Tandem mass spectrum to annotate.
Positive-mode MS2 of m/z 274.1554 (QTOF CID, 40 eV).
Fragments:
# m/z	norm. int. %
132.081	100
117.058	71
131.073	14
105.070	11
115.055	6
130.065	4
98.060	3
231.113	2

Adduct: [M+H]+
Neutral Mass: 273.1477
Formula: C15H19N3O2
Smiles: c1(CNC(=O)C2CC(=O)N(C)C2)ccc2c(c1)CNC2
